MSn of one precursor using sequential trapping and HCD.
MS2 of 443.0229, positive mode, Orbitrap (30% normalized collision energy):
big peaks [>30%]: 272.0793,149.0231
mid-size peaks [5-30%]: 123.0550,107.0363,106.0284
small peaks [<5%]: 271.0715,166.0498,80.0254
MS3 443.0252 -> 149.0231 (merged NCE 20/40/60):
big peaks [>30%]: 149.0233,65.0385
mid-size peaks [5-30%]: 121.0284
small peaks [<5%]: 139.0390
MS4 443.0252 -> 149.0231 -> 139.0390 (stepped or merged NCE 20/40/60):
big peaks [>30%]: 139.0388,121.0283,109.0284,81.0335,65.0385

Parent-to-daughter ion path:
C20H16BrN2O5+ -(C12H11BrN2O2)-> C8H5O3+
Which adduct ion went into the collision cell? [M+H]+. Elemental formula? C20H15BrN2O5. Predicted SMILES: O=C(NN=Cc1ccc(COc2ccc(Br)cc2)o1)c1ccc2c(c1)OCO2.
